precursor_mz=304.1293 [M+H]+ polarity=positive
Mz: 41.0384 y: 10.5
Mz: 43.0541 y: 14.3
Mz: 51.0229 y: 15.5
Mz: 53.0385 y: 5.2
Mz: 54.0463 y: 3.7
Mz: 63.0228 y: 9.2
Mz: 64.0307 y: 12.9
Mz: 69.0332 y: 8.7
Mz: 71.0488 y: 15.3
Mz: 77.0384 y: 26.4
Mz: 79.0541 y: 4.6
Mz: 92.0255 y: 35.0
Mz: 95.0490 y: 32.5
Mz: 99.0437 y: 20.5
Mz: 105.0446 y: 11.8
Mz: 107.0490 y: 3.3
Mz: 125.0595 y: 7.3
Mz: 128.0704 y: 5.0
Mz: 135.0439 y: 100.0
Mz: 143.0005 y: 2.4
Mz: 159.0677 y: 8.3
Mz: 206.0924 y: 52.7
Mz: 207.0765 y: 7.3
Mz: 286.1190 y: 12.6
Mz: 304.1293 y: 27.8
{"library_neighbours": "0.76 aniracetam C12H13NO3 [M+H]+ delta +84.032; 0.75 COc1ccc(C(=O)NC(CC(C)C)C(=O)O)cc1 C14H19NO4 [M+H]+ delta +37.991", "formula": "C15H17N3O4", "fragments": "206.0924 C10H12N3O2+, 99.0437 C5H7O2+, 95.0490 C6H7O+, 92.0255 C6H4O+, 77.0384 C6H5+", "groups": "amide, methoxy, benzene ring", "smiles": "C1(C(=O)NCc2noc(-c3ccc(OC)cc3)n2)CCOC1", "name": "N-{[5-(4-METHOXYPHENYL)-1,2,4-OXADIAZOL-3-YL]METHYL}OXOLANE-3-CARBOXAMIDE", "instrument": "Orbitrap ID-X, MSn scans merged into one pseudo-MS2", "collision_energy": "stepped or merged NCE 20/30/40/60"}
